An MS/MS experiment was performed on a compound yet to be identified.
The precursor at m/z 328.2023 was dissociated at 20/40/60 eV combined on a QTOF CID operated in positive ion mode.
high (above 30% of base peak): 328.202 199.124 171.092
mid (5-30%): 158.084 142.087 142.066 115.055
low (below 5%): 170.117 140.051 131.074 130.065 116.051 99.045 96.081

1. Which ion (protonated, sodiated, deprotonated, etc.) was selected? [M+H]+
2. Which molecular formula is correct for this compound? C19H25N3O2
3. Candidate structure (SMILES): Cc1cc(NCCCN2CCC(C(=O)O)CC2)nc2ccccc12
